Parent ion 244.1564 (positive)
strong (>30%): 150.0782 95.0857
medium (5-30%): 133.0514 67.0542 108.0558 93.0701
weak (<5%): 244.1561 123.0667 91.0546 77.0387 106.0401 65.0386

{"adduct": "[M+H]+", "formula": "C13H17N5", "precursor_ion": "C13H18N5+", "fragments": "150.0782 C6H8N5+, 133.0514 C6H5N4+, 95.0857 C7H11+", "rdbe": "8", "smiles": "Cn1cnc2c(NC3CC4CCC3C4)ncnc21", "instrument": "Bruker timsTOF Pro 2", "collision_energy": "40 eV", "ccs": "156.4"}
